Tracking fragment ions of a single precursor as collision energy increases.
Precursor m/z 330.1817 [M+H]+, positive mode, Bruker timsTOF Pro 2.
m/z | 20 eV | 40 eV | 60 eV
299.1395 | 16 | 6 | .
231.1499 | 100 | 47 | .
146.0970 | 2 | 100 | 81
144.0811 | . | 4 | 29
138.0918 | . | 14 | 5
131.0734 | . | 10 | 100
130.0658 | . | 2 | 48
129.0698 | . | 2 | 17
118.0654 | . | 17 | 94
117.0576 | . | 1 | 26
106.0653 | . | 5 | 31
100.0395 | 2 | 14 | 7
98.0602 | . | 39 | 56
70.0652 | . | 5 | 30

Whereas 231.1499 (C14H19N2O+) is the most intense fragment under gentle conditions, 131.0734 (C9H9N+) prevails under harsh ones.
- Write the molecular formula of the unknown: C18H23N3O3
- What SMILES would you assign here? CNC(=O)CC(=O)N1CC(CCN2CCCC2=O)c2ccccc21
